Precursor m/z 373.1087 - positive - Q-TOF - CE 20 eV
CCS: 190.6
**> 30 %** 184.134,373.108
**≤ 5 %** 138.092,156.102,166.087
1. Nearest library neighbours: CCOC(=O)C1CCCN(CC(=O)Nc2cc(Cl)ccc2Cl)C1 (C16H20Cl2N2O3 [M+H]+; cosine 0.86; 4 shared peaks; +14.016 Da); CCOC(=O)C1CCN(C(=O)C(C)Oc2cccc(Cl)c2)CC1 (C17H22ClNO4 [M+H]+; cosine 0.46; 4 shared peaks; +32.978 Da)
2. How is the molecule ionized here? [M+H]+
3. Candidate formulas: C13H17FN6O4S (-0.5 ppm), C17H22Cl2N2O3 (+1.8 ppm), C14H21N4O4PS (-1.9 ppm), C20H20O5S (-4.6 ppm); 139 CHNOPSFCl formulas within 10 ppm
4. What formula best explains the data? C17H22Cl2N2O3
5. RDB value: 7
6. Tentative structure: c1(Cl)ccc(Cl)c(NC(=O)C(C)N2CCCC(C(=O)OCC)C2)c1
